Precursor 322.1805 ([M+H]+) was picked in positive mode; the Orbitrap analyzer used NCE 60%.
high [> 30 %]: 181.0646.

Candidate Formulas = C13H25ClFN5O (+0.2 ppm), C21H23NO2 (+1.1 ppm), C13H27N3O4S (+3.1 ppm), C16H24ClN5 (+3.7 ppm); 13 CHNOPSFCl formulas within 5 ppm
Formula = C21H23NO2
Fragments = 181.0646 C13H9O+
Name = (3,5-Dimethylpiperidin-1-yl)(9H-xanthen-9-yl)methanone
Smiles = CC1CC(C)CN(C(=O)C2c3ccccc3Oc3ccccc32)C1
